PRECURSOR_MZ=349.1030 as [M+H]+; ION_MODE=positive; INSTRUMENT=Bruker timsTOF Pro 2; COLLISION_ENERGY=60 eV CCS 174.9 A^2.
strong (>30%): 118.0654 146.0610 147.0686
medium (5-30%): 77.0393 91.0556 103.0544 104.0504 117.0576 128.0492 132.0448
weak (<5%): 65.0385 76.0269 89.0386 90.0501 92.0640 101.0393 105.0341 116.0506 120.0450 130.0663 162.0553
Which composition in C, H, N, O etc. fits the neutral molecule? C17H17FN2O3S
Top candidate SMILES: CN1C(=O)Cc2cc(S(=O)(=O)NCCc3ccc(F)cc3)ccc21
